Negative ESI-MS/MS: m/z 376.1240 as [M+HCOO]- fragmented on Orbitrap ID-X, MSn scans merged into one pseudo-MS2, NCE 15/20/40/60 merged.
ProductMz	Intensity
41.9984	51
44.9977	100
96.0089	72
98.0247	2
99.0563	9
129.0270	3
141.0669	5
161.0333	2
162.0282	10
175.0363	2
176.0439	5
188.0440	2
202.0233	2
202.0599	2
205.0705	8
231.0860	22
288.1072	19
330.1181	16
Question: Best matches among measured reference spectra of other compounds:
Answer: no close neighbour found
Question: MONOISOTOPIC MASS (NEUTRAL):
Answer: 331.1256
Question: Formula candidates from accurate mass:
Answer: C13H16F3N5O2 (+0.6 ppm), C14H20F2N3O2P (-1.0 ppm), C8H17ClF3N9 (+3.2 ppm), C10H23ClFN5O2S (+3.9 ppm); 27 CHNOPSFCl formulas within 5 ppm
Question: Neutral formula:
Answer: C13H16F3N5O2
Question: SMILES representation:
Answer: CC(=O)NCC(=O)N1CCN(c2cc(C(F)(F)F)ncn2)CC1
